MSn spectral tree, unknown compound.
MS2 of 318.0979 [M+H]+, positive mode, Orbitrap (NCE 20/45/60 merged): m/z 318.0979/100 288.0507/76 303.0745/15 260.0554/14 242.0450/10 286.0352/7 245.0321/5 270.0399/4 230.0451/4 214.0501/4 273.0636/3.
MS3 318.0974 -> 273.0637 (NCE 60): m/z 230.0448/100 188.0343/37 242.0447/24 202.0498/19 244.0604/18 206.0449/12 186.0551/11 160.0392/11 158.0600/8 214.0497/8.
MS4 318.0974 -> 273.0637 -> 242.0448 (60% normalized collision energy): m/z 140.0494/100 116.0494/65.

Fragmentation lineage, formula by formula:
C16H16NO6+ -(C2H5O)-> C14H11NO5+ -(CH3O)-> C13H8NO4+
Assigned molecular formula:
C16H15NO6
Candidate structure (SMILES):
COc1c(O)ccc2c(=O)c3c(O)cc(O)c(OC)c3n(C)c12
Give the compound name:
buxifoliadine-H
